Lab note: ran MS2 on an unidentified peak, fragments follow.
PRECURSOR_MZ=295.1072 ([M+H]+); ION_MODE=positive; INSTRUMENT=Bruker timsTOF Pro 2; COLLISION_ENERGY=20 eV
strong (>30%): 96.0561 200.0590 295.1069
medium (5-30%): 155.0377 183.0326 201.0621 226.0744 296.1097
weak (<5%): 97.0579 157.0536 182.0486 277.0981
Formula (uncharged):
C12H15ClN6O
Structure, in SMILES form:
c1(C(C)NC(=O)c2nc(C(C)C)ncc2Cl)nc[nH]n1
